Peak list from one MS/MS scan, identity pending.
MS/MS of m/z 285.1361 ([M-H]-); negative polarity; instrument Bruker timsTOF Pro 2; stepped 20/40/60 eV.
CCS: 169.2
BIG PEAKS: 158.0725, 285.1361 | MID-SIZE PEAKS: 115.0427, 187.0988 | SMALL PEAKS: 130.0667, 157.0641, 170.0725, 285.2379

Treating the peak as [M-H]- leaves a neutral of 285.1361 + 1.0073 = 286.1434 Da.
24 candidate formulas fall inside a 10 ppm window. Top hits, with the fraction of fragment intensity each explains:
C15H18N4O2 +1.4 ppm, 100%
C13H23N2O3P -4.4 ppm, 97%
C8H15FN10O +6.8 ppm, 100%
C8H23N4O5P +9.7 ppm, 96%
C13H17F3N4 +9.9 ppm, 96%
Result: C15H18N4O2 (+1.4 ppm, RDBE 9). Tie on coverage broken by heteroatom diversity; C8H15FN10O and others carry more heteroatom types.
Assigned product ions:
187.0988 C10H11N4-, loss of C5H6O2
170.0725 C10H8N3-, loss of C5H9NO2
158.0725 C9H8N3-, loss of C6H9NO2
The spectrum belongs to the C15H18N4O2 compound O=C(NCCc1nc(-c2ccccc2)n[nH]1)C1CCCO1.
